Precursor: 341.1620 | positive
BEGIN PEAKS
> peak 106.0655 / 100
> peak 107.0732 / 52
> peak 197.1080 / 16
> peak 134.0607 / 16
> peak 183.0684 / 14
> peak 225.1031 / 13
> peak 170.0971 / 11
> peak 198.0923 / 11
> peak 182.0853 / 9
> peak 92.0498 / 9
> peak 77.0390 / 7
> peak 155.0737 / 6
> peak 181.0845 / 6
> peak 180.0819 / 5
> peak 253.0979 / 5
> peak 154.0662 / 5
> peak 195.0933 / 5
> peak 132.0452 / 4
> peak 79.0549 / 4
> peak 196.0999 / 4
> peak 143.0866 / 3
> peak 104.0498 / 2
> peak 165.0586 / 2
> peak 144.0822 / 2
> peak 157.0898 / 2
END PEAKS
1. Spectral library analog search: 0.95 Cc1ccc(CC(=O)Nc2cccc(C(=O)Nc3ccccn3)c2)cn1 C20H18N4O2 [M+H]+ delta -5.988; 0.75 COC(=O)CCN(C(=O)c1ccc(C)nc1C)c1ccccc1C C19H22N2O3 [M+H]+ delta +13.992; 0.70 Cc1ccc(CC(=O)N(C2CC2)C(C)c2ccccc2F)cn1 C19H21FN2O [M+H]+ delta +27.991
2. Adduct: [M+H]+
3. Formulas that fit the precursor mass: C16H25N2O4P (-1.4 ppm), C14H28O7S (-2.5 ppm), C18H20N4O3 (+3.5 ppm), C18H20F4N2 (-4.5 ppm), C13H21ClN8O (+6.0 ppm); 49 CHNOPSFCl formulas within 10 ppm
4. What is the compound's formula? C18H20N4O3
5. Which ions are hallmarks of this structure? 77.0390 = phenyl
6. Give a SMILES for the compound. c1c(NC(=O)Cc2ccc(C)nc2)cccc1C(=O)NCC(=O)NC
7. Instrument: Bruker timsTOF Pro 2
8. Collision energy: 60 eV
9. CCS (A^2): 173.5
